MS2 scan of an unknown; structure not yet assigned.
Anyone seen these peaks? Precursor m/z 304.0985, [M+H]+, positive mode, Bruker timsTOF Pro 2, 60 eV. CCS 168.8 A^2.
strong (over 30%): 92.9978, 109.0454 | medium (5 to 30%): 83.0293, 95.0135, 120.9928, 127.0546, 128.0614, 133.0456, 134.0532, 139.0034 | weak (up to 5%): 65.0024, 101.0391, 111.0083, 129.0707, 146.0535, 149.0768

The [M+H]+ assignment implies a neutral mass of 304.0985 - 1.0073 = 303.0912 Da.
Elemental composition C16H14FNO4 (+1.8 ppm, RDBE 10), picked from 52 formulas within 10 ppm.
Candidate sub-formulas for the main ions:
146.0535 C10H7F+, loss of C6H8NO4
139.0034 C6H3O4+, loss of C10H12FN
134.0532 C9H7F+, loss of C7H8NO4
133.0456 C9H6F+, loss of C7H9NO4
128.0614 C10H8+, loss of C6H7FNO4
127.0546 C10H7+, loss of C6H8FNO4
109.0454 C7H6F+, loss of C9H9NO4; fluorobenzyl
Hence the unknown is O=C(O)c1coc(C(=O)NCC2(c3ccccc3F)CC2)c1, corresponding to C16H14FNO4.
